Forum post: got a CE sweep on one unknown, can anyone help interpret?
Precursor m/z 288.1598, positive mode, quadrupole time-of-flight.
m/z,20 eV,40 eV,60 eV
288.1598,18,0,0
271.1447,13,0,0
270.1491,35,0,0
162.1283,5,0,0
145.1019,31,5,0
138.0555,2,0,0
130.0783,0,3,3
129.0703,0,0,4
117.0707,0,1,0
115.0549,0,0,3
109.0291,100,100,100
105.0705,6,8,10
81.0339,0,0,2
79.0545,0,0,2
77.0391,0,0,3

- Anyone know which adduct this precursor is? [M+H]+
- Assign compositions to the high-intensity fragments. 270.1491 C17H20NO2+, 145.1019 C11H13+, 109.0291 C6H5O2+
- State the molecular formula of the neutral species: C17H21NO3
- Give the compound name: N-{3-hydroxy-2-[(4-methylphenyl)methyl]propyl}-2-methylfuran-3-carboxamide
- Predicted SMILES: Cc1ccc(CC(CO)CNC(=O)c2ccoc2C)cc1
